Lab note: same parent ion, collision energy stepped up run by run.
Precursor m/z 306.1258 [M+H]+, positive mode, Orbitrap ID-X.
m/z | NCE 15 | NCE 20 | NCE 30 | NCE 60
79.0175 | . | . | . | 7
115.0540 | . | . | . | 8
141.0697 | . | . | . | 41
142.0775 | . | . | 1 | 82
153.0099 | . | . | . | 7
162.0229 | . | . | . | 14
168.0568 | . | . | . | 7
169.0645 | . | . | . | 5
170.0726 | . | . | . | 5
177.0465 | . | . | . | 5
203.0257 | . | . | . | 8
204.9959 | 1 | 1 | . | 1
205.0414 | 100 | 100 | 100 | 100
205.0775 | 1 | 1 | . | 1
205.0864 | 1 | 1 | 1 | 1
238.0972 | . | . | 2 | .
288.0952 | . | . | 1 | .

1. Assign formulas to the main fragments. 205.0414 C12H10ClO+, 162.0229 C10H7Cl+, 142.0775 C11H10+, 141.0697 C11H9+
2. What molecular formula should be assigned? C17H20ClNO2
3. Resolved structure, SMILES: Cc1c(Cl)cccc1-c1ccc(CNCC2CCCO2)o1
